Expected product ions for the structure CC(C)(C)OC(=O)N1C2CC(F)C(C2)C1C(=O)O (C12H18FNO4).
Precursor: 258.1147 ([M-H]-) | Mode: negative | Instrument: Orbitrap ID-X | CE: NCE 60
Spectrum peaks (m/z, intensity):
big peaks, over 30%	158.0619, 138.0559
mid-size peaks, 5 to 30%	92.0503, 71.0135, 72.0090
